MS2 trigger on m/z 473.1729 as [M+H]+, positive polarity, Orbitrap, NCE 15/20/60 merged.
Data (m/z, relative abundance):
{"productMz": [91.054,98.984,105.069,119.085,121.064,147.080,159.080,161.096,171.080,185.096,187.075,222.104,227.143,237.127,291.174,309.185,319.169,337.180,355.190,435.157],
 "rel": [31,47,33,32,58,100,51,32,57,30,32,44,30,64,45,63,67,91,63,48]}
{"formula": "C22H30FO8P", "smiles": "CC1CC2C3CCC4=CC(=O)C=CC4(C)C3(F)C(O)CC2(C)C1(O)C(=O)COP(=O)(O)O"}
